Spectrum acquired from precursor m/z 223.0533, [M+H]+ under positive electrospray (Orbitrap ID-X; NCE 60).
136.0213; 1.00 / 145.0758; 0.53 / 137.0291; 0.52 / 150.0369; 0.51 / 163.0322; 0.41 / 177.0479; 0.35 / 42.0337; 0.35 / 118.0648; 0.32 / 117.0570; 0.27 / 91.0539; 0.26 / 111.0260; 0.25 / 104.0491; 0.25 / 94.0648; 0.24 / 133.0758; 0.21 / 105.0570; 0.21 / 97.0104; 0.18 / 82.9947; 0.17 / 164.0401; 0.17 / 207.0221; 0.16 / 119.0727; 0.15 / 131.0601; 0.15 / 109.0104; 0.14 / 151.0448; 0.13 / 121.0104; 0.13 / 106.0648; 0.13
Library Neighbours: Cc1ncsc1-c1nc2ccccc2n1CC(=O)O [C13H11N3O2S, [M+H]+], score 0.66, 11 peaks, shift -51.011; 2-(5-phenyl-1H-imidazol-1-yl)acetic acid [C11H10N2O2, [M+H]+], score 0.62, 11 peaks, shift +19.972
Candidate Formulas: C10H10N2O2S (-1.2 ppm), C8H12FO4P (+1.4 ppm), C5H11ClN6S (+2.6 ppm), C7H8F2N2O4 (+3.6 ppm); 9 CHNOPSFCl formulas within 5 ppm
Formula: C10H10N2O2S
Groups: carboxylic acid; thiophene; pyrazole
Smiles: Cc1cc(C(=O)O)sc1-c1cnn(C)c1
Name: 4-methyl-5-(1-methyl-1H-pyrazol-4-yl)thiophene-2-carboxylic acid
